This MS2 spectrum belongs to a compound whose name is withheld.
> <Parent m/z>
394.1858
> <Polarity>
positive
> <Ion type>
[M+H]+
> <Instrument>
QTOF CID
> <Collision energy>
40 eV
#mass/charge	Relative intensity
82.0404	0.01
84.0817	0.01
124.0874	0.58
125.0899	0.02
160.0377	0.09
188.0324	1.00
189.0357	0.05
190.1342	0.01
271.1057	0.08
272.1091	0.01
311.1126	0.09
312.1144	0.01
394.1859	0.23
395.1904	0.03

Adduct [M+H]+ -> M = 394.1858 - 1.0073 = 393.1785 Da
83 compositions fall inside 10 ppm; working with C19H22F3N5O (+2.2 ppm; RDBE 10).
Working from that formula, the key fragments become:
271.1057 C13H14F3N2O+, loss of C6H9N3
188.0324 C8H5F3NO+, loss of C11H18N4
160.0377 C7H5F3N+, loss of C12H18N4O
124.0874 C6H10N3+, loss of C13H13F3N2O
Result: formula C19H22F3N5O, SMILES Cc1nc(C(F)(F)F)ccc1C(=O)N1CCCCC1c1nnc2n1CCCC2
